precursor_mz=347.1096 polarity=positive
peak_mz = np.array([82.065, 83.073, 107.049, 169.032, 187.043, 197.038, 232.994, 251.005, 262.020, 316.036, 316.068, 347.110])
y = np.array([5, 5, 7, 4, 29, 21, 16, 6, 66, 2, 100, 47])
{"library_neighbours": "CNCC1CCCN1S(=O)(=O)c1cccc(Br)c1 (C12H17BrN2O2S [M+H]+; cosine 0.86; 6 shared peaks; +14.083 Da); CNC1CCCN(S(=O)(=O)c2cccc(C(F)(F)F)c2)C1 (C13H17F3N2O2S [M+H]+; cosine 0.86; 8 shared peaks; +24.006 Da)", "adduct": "[M+H]+", "candidate_formulas": "C14H22N2O4S2 (+0.6 ppm), C14H14N6O5 (-0.7 ppm), C22H18O2S (-1.2 ppm); 45 CHNOPSFCl formulas within 5 ppm", "formula": "C14H22N2O4S2", "fragments": "316.068 C13H18NO4S2+, 262.020 C9H12NO4S2+, 232.994 C8H9O4S2+", "neutral_losses": "CH5N (methylamine) to 316.068", "groups": "sulfone; secondary amine; sulfonamide; benzene ring; piperidine", "smiles": "N1(S(=O)(=O)c2cc(S(C)(=O)=O)ccc2C)CCC(NC)CC1", "instrument": "Orbitrap ID-X", "collision_energy": "30% (normalized)"}
